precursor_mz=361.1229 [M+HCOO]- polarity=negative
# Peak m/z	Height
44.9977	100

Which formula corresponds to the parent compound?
C17H20N2O2S
From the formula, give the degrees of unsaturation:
9
Functional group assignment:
urea; benzene ring; thiophene
Connectivity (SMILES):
CC(Cc1ccc2c(c1)CCO2)NC(=O)NCc1cccs1
Which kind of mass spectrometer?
Orbitrap ID-X
CE:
NCE 60%
